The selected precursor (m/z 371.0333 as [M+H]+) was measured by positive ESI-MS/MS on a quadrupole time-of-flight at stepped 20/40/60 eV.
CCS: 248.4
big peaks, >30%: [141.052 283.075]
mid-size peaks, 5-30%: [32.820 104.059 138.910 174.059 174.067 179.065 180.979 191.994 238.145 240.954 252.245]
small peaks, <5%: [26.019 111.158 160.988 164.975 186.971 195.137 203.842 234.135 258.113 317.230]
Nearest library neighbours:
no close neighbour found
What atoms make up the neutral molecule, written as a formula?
C15H12F2N2O3S2
Any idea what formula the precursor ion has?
C15H13F2N2O3S2+
Total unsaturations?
10
Substructures:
sulfone, benzene ring, thiophene, aryl fluoride
Q: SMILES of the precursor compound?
CC(c1ccc(F)c(F)c1)S(=O)(=O)Cc1noc(-c2ccsc2)n1
